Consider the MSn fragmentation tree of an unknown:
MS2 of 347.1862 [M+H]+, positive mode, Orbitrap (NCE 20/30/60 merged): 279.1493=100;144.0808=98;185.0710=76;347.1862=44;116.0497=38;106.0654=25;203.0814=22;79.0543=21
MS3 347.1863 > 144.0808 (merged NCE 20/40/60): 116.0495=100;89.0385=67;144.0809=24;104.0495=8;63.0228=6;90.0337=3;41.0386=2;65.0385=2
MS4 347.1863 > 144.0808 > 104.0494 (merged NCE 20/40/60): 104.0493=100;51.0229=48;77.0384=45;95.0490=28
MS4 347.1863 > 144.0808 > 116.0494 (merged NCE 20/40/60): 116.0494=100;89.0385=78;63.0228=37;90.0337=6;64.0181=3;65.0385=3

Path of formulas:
C21H23N4O+ -(C11H13N3O)-> C10H10N+ -(C3H4)-> C7H6N+
C21H23N4O+ -(C11H13N3O)-> C10H10N+ -(C2H4)-> C8H6N+
{"formula": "C21H22N4O", "smiles": "n1(Cc2cccc(C(=O)NN=Cc3ccc(C(C)C)cc3)c2)cccn1"}
